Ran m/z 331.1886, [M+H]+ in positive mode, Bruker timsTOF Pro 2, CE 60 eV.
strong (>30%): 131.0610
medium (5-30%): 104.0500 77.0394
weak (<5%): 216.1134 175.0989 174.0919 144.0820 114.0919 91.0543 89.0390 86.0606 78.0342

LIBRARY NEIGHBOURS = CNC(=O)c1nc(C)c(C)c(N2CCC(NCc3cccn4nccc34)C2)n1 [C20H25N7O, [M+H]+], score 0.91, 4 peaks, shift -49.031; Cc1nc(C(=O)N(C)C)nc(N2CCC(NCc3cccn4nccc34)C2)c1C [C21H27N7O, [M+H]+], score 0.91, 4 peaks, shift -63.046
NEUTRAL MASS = 330.1804
CANDIDATE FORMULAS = C13H23FN6O3 (-0.7 ppm), C16H22N6O2 (+2.7 ppm), C12H27FN2O7 (+3.3 ppm), C11H22F4N6O (+6.7 ppm); 37 CHNOPSFCl formulas within 10 ppm
FORMULA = C16H22N6O2
FRAGMENTS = 77.0394 C6H5+
RDBE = 9
SMILES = CN(CCN1CCOCC1)C(=O)Cc1ccc(-n2cnnn2)cc1
